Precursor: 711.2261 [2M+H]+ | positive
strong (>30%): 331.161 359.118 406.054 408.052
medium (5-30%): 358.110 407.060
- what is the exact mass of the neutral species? 355.1088
- Which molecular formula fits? C19H18ClN3O2
- Instrument: Bruker timsTOF Pro 2
- Which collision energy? 40 eV
- CCS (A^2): 245.2
